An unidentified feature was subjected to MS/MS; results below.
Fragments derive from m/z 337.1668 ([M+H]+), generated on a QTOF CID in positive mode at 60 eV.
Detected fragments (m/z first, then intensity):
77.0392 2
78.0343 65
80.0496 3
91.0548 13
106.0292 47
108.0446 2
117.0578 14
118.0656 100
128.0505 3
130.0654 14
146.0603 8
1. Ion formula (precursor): C19H21N4O2+
2. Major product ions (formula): 146.0603 C9H8NO+; 130.0654 C9H8N+; 128.0505 C9H6N+; 118.0656 C8H8N+; 117.0578 C8H7N+; 106.0292 C6H4NO+; 78.0343 C5H4N+
3. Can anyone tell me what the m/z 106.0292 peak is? C6H4NO+
4. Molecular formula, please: C19H20N4O2
5. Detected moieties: amide; lactam; pyridine
6. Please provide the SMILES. O=C(NCC1CC(=O)N(C2CC2)C1c1cccnc1)c1cccnc1
